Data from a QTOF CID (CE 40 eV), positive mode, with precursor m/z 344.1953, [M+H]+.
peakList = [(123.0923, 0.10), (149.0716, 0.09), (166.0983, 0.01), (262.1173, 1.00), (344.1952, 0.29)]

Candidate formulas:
C14H25F4N3O2 (-0.8 ppm), C14H26ClN7O (-2.1 ppm), C17H24F3N3O (+2.6 ppm), C12H25N9OS (-6.6 ppm), C13H31Cl2N5O (-7.4 ppm); 37 CHNOPSFCl formulas within 10 ppm
Formula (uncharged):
C17H24F3N3O
Elemental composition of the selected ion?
C17H25F3N3O+
Major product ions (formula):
262.1173 C11H15F3N3O+; 149.0716 C8H9N2O+
Suggested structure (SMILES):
O=C(c1cnc2n1CCCC2)N(CCC(F)(F)F)C1CCCCC1
